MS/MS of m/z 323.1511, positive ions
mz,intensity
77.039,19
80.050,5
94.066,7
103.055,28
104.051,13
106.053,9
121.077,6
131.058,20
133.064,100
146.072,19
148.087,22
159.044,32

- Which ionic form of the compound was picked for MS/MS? [M+H]+
- Possible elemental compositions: C18H18N4O2 (+2.6 ppm), C14H23FO7 (+3.2 ppm), C11H23FN6S2 (+8.9 ppm); 39 CHNOPSFCl formulas within 10 ppm
- Formula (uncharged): C18H18N4O2
- Fragment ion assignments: 159.044 C10H7O2+; 148.087 C8H10N3+; 146.072 C8H8N3+; 133.064 C9H9O+; 106.053 C6H6N2+; 104.051 C7H6N+; 103.055 C8H7+; 77.039 C6H5+
- Best-matching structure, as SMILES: Cc1c(C(=O)N2CCCC2c2ccc(N)nn2)oc2ccccc12
- Which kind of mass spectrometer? Bruker timsTOF Pro 2
- Collision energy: 60 eV
- CCS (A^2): 179.7
